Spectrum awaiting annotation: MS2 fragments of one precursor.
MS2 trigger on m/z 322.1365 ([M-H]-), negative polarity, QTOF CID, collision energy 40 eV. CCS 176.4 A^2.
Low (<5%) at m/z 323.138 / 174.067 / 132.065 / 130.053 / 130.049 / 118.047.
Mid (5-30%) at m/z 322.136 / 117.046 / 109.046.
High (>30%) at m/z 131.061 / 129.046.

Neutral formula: C19H18FN3O. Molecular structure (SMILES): O=C(Cc1c[nH]c2ncccc12)NC1CCCc2ccc(F)cc21. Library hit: N-[(1S)-7-fluoro-1,2,3,4-tetrahydronaphthalen-1-yl]-2-{1H-pyrrolo[2,3-b]pyridin-3-yl}acetamide.
